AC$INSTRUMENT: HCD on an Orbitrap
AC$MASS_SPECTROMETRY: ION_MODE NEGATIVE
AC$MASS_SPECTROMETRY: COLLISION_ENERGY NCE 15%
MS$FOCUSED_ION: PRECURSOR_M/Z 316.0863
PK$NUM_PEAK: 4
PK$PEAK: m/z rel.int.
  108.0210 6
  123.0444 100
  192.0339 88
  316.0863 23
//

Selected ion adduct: [M-H]-
Exact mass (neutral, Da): 317.0946
Which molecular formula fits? C14H15N5O2S
Suggested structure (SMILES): c1(SCCOc2ccccc2OC)nc2ncnc(N)c2[nH]1
